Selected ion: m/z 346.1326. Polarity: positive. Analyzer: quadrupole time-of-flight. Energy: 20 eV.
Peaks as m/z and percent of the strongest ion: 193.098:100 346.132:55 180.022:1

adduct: [M+H]+
neutral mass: 345.1244
formula: C18H20ClN3O2
precursor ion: C18H21ClN3O2+
fragments: 193.098 C10H13N2O2+
groups: amide; benzene ring; imidazole; aryl chloride
smiles: Cn1ccnc1C1OCCCC1C(=O)N1Cc2ccc(Cl)cc2C1
